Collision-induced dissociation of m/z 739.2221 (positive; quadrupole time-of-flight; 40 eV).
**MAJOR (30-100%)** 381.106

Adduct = [2M+Na]+
Neutral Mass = 358.1163
Formula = C16H20F2N2O3S
Precursor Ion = C32H40F4N4NaO6S2+
